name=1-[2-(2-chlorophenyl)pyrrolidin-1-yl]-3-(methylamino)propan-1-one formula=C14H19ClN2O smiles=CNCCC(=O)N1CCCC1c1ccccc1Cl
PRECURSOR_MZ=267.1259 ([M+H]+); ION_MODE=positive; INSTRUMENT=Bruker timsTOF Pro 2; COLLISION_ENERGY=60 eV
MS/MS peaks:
77.039 3
89.039 8
99.001 5
103.056 6
115.055 61
125.016 87
127.056 22
128.063 60
129.071 100
130.078 75
139.032 2
150.024 3
165.047 6
CCS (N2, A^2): 162.0
